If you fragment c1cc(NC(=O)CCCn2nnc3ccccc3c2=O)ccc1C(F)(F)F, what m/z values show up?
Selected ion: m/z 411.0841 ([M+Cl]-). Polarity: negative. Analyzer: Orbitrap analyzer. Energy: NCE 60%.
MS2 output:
strong (>30%): 146.0352 118.0292 [C7H4NO-] 90.0342
